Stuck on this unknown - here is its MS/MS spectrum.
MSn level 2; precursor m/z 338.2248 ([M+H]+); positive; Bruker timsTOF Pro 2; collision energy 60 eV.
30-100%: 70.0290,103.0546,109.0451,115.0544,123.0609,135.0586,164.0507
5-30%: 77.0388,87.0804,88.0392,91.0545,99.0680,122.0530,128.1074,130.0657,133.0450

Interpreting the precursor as [M+H]+ gives M = 338.2248 - 1.0073, i.e. 337.2175 Da.
Only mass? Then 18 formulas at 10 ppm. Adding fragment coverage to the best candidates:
C18H28FN3O2 +2.9 ppm, 94%
C21H27N3O +6.3 ppm, 60%
C23H28FN -9.1 ppm, 72%
The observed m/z 70.0290 matches C3H4NO+, which is contained in C18H28FN3O2 and absent from C23H28FN.
Looks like C18H28FN3O2 is the answer: fragments fit, +2.9 ppm, RDBE 6.
The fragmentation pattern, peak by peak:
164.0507 C9H7FNO+, loss of C9H22N2O
128.1074 C7H14NO+, loss of C11H15FN2O
123.0609 C8H8F+, loss of C10H21N3O2
115.0544 C9H7+, loss of C9H22FN3O2
109.0451 C7H6F+, loss of C11H23N3O2; fluorobenzyl
103.0546 C8H7+, loss of C10H22FN3O2
99.0680 C5H9NO+, loss of C13H20FN2O
77.0388 C6H5+, loss of C12H24FN3O2; phenyl
70.0290 C3H4NO+, loss of C15H25FN2O
Bond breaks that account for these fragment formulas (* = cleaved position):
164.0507 *Cc1cc(CNC(*)=O)ccc1F
128.1074 *N1CCOC(C)(CC)C1
123.0609 *Cc1ccc(F)c(C*)c1
99.0680 *N1CCOC(*)(C)C1
This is N-({3-[(dimethylamino)methyl]-4-fluorophenyl}methyl)-2-ethyl-2-methylmorpholine-4-carboxamide (C18H28FN3O2): CCC1(C)CN(C(=O)NCc2ccc(F)c(CN(C)C)c2)CCO1
